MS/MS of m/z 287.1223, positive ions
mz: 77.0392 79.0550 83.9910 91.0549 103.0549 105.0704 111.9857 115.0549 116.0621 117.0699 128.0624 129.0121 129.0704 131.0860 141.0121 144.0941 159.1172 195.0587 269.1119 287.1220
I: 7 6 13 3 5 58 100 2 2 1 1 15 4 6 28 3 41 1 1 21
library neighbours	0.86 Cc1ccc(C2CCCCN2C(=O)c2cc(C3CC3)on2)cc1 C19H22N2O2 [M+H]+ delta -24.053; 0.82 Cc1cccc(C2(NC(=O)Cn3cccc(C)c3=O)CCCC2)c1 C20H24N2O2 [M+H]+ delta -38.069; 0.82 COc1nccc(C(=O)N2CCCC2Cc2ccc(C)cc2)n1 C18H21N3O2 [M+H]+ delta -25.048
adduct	[M+H]+
candidate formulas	C11H13F3N6 (-1.2 ppm), C16H18N2OS (+3.6 ppm), C10H20F2N2O3S (-4.4 ppm), C18H16F2O (-6.6 ppm), C10H18ClF3N4 (-7.6 ppm); 32 CHNOPSFCl formulas within 10 ppm
formula	C16H18N2OS
smiles	Cc1ccc(CC2CCCN2C(=O)c2cscn2)cc1
instrument	Bruker timsTOF Pro 2
collision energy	stepped 20/40/60 eV
ccs	162.1
